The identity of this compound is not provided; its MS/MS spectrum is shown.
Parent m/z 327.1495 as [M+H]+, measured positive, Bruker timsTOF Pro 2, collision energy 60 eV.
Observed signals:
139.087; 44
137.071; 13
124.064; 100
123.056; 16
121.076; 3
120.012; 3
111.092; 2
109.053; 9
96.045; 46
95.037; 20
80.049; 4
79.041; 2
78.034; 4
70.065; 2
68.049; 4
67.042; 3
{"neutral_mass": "326.1413", "precursor_ion": "C14H23N4O3S+", "fragments": "139.087 C7H11N2O+, 124.064 C6H8N2O+, 96.045 C5H6NO+", "formula": "C14H22N4O3S", "rdbe": "6", "groups": "aniline nitrogen, sulfonamide, pyridine, pyrrolidine", "smiles": "CN(C)c1ncccc1OC1CCN(S(=O)(=O)N2CCC2)C1"}
